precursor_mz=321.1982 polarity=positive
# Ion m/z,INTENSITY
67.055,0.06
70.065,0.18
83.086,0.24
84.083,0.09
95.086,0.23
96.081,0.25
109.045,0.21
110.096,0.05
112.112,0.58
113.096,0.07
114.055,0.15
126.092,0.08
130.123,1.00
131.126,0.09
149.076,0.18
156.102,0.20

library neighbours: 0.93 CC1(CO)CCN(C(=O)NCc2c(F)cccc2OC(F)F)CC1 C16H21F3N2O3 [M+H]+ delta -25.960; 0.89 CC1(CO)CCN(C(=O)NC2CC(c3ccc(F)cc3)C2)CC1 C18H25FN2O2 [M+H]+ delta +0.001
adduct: [M+H]+
formula: C18H25FN2O2
diagnostic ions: 109.045 = fluorobenzyl, 84.083 = tetrahydropyridinium (piperidine type)
name: N-{[1-(2-fluorophenyl)cyclopropyl]methyl}-4-(hydroxymethyl)-4-methylpiperidine-1-carboxamide
smiles: CC1(CO)CCN(C(=O)NCC2(c3ccccc3F)CC2)CC1
instrument: Bruker timsTOF Pro 2
collision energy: 40 eV
ccs: 175.2
